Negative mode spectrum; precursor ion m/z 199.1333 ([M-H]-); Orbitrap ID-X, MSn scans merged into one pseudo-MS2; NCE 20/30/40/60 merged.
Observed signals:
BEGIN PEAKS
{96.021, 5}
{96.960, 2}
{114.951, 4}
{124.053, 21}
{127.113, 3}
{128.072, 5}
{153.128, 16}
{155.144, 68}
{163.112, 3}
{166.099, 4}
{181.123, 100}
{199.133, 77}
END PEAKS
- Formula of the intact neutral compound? C11H20O3
- Identify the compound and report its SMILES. C(CC1(O)CC(C(=O)O)C1)C(C)(C)C
